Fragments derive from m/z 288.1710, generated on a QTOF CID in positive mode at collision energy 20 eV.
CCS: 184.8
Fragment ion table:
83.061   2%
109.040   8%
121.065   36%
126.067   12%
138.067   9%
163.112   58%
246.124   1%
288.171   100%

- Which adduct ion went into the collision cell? [M+H]+
- What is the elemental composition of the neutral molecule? C16H21N3O2
- Assigned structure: n1ccc(C(=O)NCc2ccc(OCCC)cc2C)n1C
- Name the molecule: 1-methyl-N-[(2-methyl-4-propoxyphenyl)methyl]-1H-pyrazole-5-carboxamide
